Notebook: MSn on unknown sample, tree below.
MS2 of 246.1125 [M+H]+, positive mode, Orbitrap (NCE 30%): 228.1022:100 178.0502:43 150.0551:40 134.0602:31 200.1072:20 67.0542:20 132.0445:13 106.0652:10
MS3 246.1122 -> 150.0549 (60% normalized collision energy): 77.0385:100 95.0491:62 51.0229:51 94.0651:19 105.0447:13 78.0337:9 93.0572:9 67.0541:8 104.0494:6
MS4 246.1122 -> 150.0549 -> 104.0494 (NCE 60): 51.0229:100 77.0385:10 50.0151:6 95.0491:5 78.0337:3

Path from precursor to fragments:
C14H16NO3+ -(C6H8O)-> C8H8NO2+ -(CH2O2)-> C7H6N+
Formula: C14H15NO3
Smiles: Cc1ccc(NC(=O)C2CC=CC2)cc1C(=O)O
